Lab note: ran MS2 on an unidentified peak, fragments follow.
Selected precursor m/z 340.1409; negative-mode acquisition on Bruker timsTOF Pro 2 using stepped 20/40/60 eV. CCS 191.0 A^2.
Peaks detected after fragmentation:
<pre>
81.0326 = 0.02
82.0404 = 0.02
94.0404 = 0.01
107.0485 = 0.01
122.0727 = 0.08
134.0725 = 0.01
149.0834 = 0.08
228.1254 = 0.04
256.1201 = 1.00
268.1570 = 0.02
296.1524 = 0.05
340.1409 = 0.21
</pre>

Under [M-H]-, neutral M equals 340.1409 + 1.0073 = 341.1482 Da.
The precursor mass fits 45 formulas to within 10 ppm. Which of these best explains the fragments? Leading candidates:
C11H20N9O2P +1.2 ppm, 98%
C17H19N5O3 -1.8 ppm, 100%
C15H24N3O4P -6.6 ppm, 100%
C16H24ClN3O3 -7.2 ppm, 100%
Rather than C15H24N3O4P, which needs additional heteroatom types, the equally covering C17H19N5O3 is selected (-1.8 ppm, RDBE 11).
Reading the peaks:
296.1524 C16H18N5O-, loss of carbon dioxide (CO2)
256.1201 C13H14N5O-, loss of C4H4O2
228.1254 C12H14N5-, loss of C5H4O3
149.0834 C7H9N4-, loss of C10H9NO3
122.0727 C6H8N3-, loss of C11H10N2O3
Matched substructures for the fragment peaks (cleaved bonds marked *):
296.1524 *c1ccc(C(=O)N2CCCC(c3nncn3C3CC3)C2)nc1
256.1201 *c1ccc(C(=O)N2CCCC(c3nncn3*)C2)nc1
149.0834 *N1CCCC(c2nncn2*)C1
122.0727 *C(*)c1nncn1C1CC1
The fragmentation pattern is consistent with O=C(O)c1ccc(C(=O)N2CCCC(c3nncn3C3CC3)C2)nc1, formula C17H19N5O3.
